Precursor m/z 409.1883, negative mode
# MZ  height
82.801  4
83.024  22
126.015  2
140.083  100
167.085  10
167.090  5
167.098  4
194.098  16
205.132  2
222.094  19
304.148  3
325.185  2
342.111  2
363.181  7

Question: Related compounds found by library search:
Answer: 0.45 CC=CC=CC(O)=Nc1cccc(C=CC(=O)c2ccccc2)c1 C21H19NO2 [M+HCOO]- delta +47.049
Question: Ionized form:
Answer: [M+HCOO]-
Question: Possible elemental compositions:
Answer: C13H26ClFN8O (-0.3 ppm), C21H24N4O2 (+0.5 ppm), C13H25FN6O5 (+8.4 ppm); 48 CHNOPSFCl formulas within 10 ppm
Question: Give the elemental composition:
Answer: C21H24N4O2
Question: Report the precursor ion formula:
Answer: C22H25N4O4-
Question: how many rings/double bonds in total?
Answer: 12
Question: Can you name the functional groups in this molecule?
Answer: urea, benzene ring, piperazine
Question: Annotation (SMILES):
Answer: Cc1cccc(-c2ccc(CNC(=O)N3CCN4C(=O)NCC4C3)cc2)c1
Question: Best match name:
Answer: N-({3'-methyl-[1,1'-biphenyl]-4-yl}methyl)-3-oxo-octahydroimidazo[1,5-a]pyrazine-7-carboxamide
Question: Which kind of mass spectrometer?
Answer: Bruker timsTOF Pro 2
Question: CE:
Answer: 40 eV
Question: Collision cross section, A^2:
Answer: 209.9
